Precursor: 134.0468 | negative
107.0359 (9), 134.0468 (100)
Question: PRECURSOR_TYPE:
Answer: [M-H]-
Question: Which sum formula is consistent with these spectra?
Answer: C5H5N5
Question: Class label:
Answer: Purines and purine derivatives
Question: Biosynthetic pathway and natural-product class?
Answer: Alkaloids; Pseudoalkaloids
Question: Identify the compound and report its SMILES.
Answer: Nc1ncnc2nc[nH]c12
Question: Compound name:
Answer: adenine
Question: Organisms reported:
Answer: Homo sapiens, Escherichia coli, Caenorhabditis elegans and others
Question: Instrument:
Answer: Orbitrap ID-X
Question: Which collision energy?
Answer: 20% (normalized)
